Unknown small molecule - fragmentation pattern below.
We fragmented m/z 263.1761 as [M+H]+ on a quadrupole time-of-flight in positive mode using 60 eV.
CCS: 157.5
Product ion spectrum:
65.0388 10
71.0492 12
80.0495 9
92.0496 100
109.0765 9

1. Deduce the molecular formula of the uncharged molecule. C15H22N2O2
2. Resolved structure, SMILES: CC(C)N(Cc1ccccn1)C(=O)CC1CCCO1
